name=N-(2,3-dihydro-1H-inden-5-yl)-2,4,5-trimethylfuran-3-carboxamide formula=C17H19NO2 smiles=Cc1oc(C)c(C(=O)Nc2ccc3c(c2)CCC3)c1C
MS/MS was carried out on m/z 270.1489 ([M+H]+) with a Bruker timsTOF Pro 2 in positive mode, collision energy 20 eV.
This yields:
m/z 111.081 / 54 | 132.082 / 4 | 137.060 / 52 | 160.077 / 7 | 270.150 / 100.
